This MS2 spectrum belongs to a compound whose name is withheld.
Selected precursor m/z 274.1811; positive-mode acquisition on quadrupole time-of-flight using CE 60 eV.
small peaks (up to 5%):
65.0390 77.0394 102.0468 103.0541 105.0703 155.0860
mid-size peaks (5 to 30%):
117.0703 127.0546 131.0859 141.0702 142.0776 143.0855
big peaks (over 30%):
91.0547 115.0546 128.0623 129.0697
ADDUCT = [M+H]+
NEUTRAL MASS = 273.1729
PRECURSOR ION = C17H24NO2+
DIAGNOSTIC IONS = 91.0547 = benzyl/tropylium
FORMULA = C17H23NO2
GROUPS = carboxylic acid; tertiary amine; benzene ring; piperidine
SMILES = O=C(O)CCN1CCCC2(CCCc3ccccc32)C1
